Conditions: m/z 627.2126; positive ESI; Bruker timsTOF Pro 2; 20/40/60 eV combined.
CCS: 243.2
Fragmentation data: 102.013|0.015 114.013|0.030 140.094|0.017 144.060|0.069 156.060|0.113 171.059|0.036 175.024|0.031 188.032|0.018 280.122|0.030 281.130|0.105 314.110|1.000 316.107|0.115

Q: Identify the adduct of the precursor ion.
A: [2M+H]+
Q: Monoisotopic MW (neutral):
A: 313.1031
Q: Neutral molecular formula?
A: C12H19N5OS2
Q: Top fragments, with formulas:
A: 314.110 C12H20N5OS2+; 171.059 C7H11N2OS+; 144.060 C5H10N3S+
Q: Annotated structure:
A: CC(C)Nc1nnc(SCc2nnc(C(C)(C)C)o2)s1
Q: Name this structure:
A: 5-{[(5-tert-butyl-1,3,4-oxadiazol-2-yl)methyl]sulfanyl}-N-(propan-2-yl)-1,3,4-thiadiazol-2-amine
